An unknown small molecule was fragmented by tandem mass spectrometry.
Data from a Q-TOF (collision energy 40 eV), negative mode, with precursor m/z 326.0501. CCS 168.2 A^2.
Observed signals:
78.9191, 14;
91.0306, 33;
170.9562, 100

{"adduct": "[M-H]-", "formula": "C13H18BrN3O2", "groups": "urea, pyridine, aryl bromide", "smiles": "CCC1(NC(=O)Nc2ccncc2Br)CCOCC1"}
